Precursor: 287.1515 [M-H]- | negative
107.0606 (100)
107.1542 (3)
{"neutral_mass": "288.1586", "formula": "C15H20N4O2", "groups": "amide; pyrimidine", "smiles": "Cc1ncc(C(=O)NC(C)Cc2c(C)noc2C)c(C)n1", "instrument": "Bruker timsTOF Pro 2", "collision_energy": "40 eV", "ccs": "190.0"}
